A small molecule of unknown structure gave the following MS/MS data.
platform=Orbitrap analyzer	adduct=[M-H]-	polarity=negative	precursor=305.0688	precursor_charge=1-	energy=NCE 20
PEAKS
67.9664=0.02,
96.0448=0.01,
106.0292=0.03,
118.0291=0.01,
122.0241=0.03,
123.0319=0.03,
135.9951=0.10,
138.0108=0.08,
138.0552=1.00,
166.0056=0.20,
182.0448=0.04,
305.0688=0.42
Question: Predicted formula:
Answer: C15H15ClN2O3
Question: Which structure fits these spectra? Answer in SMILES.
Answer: COc1cn(C)c(C(=O)NCc2ccc(Cl)cc2)cc1=O
